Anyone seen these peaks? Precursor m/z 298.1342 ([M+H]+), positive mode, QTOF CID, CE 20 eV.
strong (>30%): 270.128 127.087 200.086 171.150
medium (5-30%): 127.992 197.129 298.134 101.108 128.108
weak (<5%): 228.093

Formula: C12H19N5O2S
Smiles: CC(C)C(=O)N1CCCN(C(=O)Nc2cnns2)CC1
